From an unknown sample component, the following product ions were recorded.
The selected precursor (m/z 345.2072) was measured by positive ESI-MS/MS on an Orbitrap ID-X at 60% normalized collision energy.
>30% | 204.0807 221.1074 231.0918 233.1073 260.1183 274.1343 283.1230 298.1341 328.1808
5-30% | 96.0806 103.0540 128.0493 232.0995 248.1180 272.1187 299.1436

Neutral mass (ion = [M+H]+): 345.2072 - 1.0073 = 344.1999 Da.
Got 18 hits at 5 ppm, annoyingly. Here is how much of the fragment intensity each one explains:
C22H24N4 -0.5 ppm, 84%
C14H28N6O2S +1.4 ppm, 84%
C11H29FN6O3S -1.9 ppm, 79%
Tied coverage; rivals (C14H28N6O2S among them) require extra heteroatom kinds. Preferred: C22H24N4, -0.5 ppm, RDBE 13.
Consistent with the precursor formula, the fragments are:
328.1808 C22H22N3+, loss of ammonia (H3N)
298.1341 C20H16N3+, loss of C2H9N
283.1230 C20H15N2+, loss of C2H10N2
274.1343 C18H16N3+, loss of C4H9N
260.1183 C17H14N3+, loss of C5H11N
233.1073 C16H13N2+, loss of C6H12N2
231.0918 C16H11N2+, loss of C6H14N2
221.1074 C15H13N2+, loss of C7H12N2
96.0806 C6H10N+, loss of C16H15N3
The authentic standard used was 1-(5,6-DIPHENYL-2-PYRAZINYL)-4-PIPERIDINEMETHANAMINE, C22H24N4, SMILES NCC1CCN(c2cnc(-c3ccccc3)c(-c3ccccc3)n2)CC1.
